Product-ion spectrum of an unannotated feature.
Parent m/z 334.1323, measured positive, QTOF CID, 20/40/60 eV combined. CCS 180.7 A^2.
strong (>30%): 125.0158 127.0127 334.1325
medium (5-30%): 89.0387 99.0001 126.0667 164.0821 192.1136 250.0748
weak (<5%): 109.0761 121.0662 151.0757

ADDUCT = [M+H]+
NEUTRAL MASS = 333.1244
PRECURSOR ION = C17H21ClN3O2+
FRAGMENTS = 192.1136 C10H14N3O+; 125.0158 C7H6Cl+; 89.0387 C7H5+
DIAGNOSTIC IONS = 125.0158 = chlorobenzyl
FORMULA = C17H20ClN3O2
RDBE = 9
GROUPS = alcohol, aniline nitrogen, benzene ring, aryl chloride
SMILES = CN(CC1(CO)CC1)c1cncc(OCc2cccc(Cl)c2)n1
